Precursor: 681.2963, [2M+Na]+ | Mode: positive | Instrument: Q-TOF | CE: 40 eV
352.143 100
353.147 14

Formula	C18H20FN3O2
